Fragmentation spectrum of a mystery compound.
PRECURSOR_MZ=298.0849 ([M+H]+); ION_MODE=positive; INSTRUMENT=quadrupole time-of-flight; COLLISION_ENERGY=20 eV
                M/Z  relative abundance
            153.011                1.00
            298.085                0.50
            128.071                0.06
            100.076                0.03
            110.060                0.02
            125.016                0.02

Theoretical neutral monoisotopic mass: 297.0768. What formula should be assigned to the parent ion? C14H17ClNO4+. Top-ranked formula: C14H16ClNO4. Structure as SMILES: O=C(c1ccc(C)c(Cl)c1)N1CCC(O)(C(=O)O)CC1.
